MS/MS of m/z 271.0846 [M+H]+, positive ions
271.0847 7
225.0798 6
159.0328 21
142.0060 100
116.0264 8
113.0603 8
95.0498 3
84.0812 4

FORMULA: C12H15ClN2O3
RDBE: 6
SMILES: C(=O)(NC(C)(C(=O)O)C1CC1)c1cc(Cl)cn1C
INSTRUMENT: Bruker timsTOF Pro 2
COLLISION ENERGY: 20 eV
CCS: 158.2
